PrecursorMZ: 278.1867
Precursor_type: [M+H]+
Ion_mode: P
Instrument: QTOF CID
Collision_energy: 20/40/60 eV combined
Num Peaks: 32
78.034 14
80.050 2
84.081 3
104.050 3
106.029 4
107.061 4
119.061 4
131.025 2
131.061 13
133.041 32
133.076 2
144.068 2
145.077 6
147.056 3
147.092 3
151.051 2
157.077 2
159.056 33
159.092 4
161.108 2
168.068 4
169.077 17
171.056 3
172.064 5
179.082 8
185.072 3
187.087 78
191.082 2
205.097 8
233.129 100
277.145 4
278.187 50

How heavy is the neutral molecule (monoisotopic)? 277.1790. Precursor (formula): C15H24N3O2+. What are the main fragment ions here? 233.129 C13H17N2O2+; 187.087 C11H11N2O+; 159.056 C9H7N2O+. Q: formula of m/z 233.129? C13H17N2O2+. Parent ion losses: C2H7N (dimethylamine or ethylamine) to 233.129. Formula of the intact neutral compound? C15H23N3O2. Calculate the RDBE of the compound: 6. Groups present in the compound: ester; tertiary amine; aniline nitrogen; pyridine; piperidine. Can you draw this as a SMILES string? CCOC(=O)c1cnccc1N1CCCC(N(C)C)C1.
